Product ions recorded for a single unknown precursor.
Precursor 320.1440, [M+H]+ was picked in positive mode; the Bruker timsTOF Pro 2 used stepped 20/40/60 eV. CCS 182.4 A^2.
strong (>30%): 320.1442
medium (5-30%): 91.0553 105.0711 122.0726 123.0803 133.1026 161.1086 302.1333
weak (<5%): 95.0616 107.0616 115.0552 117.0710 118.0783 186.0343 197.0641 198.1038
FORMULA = C16H21N3O2S
GROUPS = sulfonamide; benzene ring; pyrimidine
NAME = 4-tert-butyl-N-[(4-methylpyrimidin-2-yl)methyl]benzene-1-sulfonamide
SMILES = c1cnc(CNS(=O)(=O)c2ccc(C(C)(C)C)cc2)nc1C
